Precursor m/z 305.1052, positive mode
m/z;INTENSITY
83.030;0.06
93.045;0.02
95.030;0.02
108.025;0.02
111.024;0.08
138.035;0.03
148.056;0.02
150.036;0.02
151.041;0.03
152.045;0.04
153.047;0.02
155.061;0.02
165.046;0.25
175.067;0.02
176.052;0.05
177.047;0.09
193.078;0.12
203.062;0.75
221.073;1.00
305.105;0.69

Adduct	[M+H]+
Formula	C14H13FN4O3
Fragments	221.073 C11H10FN2O2+, 203.062 C11H8FN2O+, 193.078 C10H10FN2O+, 177.047 C9H6FN2O+, 165.046 C8H6FN2O+
Groups	alcohol; benzene ring; pyrrolidine; aryl fluoride
Smiles	o1nc(C)nc1C1CC(O)CN1c1nc2cc(F)ccc2o1
Name	(3S,5R)-1-(5-fluoro-1,3-benzoxazol-2-yl)-5-(3-methyl-1,2,4-oxadiazol-5-yl)pyrrolidin-3-ol
Instrument	Bruker timsTOF Pro 2
Collision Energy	stepped 20/40/60 eV
Ccs	165.2
